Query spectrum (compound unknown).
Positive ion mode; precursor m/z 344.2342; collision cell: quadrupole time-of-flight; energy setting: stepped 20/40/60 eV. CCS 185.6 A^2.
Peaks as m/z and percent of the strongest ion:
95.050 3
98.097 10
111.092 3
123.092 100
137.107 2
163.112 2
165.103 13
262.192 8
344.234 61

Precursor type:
[M+H]+
Parent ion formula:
C20H30N3O2+
Formula:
C20H29N3O2
Total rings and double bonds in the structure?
8
Please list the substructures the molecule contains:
amide; furan; pyrazole
Putative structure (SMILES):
Cc1ccc(C2CCCCCN2C(=O)CCc2c(C)nn(C)c2C)o1
